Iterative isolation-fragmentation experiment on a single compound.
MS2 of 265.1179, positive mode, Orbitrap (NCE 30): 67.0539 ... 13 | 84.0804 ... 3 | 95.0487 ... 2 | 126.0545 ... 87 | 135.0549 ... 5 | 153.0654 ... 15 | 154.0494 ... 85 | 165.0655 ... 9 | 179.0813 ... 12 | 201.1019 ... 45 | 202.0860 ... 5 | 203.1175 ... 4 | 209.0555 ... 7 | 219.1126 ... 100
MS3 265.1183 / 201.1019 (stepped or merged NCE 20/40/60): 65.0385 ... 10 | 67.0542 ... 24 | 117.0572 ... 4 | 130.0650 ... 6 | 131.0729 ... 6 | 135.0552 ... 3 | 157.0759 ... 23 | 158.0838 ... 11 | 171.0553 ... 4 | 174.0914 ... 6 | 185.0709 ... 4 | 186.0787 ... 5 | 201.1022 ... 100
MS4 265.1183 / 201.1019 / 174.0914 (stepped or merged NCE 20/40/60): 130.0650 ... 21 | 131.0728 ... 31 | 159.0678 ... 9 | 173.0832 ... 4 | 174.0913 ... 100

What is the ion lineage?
C13H17N2O4+, minus CH4O3 gives C12H13N2O+, minus CHN gives C11H12NO+
Q: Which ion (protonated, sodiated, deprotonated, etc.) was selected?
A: [M+H]+
Q: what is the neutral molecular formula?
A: C13H16N2O4
Q: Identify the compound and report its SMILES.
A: COc1ccnc(C(=O)NC(CC2CC2)C(=O)O)c1
